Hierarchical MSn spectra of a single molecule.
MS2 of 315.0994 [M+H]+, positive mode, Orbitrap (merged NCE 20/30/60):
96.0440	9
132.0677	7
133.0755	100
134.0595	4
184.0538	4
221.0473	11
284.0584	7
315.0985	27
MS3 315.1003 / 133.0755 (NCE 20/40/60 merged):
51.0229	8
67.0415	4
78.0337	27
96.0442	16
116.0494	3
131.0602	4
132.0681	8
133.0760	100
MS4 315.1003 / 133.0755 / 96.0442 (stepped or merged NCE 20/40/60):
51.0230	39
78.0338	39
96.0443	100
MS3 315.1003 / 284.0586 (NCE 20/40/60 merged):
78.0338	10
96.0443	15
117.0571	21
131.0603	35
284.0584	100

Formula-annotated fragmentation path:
C13H19N2O5S+, minus CH5N gives C12H14NO5S+
1. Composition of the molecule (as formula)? C13H18N2O5S
2. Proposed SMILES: Cc1cc(=O)c(OCC(=O)NCC2CCS(=O)(=O)C2)c[nH]1
